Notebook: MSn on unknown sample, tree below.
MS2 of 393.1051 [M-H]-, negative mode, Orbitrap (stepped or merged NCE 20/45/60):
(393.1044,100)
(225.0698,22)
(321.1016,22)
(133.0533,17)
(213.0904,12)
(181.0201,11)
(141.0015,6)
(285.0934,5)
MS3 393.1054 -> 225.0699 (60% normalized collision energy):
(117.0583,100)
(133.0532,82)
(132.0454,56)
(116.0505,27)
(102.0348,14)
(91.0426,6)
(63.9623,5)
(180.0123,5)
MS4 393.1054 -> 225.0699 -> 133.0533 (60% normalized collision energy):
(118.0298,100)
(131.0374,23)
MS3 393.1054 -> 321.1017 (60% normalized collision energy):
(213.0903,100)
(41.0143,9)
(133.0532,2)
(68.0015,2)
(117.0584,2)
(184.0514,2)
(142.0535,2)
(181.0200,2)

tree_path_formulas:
C17H21N4O3S2- -(C7H8N2OS)-> C10H13N2O2S-
What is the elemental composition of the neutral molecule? C17H22N4O3S2
Can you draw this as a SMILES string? Cc1cnc(NC(=O)c2cc(S(=O)(=O)N(C)C)ccc2N2CCCC2)s1
